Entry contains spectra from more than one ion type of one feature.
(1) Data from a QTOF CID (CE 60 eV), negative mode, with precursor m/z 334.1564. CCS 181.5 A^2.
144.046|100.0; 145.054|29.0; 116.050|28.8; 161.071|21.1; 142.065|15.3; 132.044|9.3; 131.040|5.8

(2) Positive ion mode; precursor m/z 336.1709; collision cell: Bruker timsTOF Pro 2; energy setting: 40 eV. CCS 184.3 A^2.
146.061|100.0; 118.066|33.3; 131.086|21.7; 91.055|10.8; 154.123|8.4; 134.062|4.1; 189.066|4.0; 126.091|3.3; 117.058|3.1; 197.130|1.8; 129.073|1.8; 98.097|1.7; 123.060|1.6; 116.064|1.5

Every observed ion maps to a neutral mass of 335.1637 from 334.1564 as [M-H]-, 335.1636 from 336.1709 as [M+H]+.
- Neutral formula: C20H21N3O2
- Propose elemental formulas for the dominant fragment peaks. from the [M-H]- precursor, 161.071 C9H9N2O-, 145.054 C9H7NO-, 144.046 C9H6NO-, 142.065 C10H8N-, 116.050 C8H6N-
- Annotation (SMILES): O=C1Cc2cc(CNC(=O)NCC3CC3c3ccccc3)ccc2N1
